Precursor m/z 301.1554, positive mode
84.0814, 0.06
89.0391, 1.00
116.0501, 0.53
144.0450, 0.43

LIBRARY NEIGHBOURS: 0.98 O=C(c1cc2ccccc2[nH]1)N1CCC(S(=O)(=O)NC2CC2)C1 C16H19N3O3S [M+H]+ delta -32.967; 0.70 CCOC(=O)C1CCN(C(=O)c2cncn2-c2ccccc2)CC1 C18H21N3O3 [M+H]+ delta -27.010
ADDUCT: [M+H]+
CANDIDATE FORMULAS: C17H20N2O3 (+2.4 ppm), C16H25ClO3 (-3.7 ppm), C14H24N2O3S (-8.8 ppm); 32 CHNOPSFCl formulas within 10 ppm
FORMULA: C17H20N2O3
PRECURSOR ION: C17H21N2O3+
FRAGMENTS: 144.0450 C9H6NO+, 116.0501 C8H6N+, 84.0814 C5H10N+
NAME: ethyl 1-(1H-indole-2-amido)cyclopentane-1-carboxylate
SMILES: CCOC(=O)C1(NC(=O)c2cc3ccccc3[nH]2)CCCC1
INSTRUMENT: Bruker timsTOF Pro 2
COLLISION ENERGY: 60 eV
CCS: 172.0
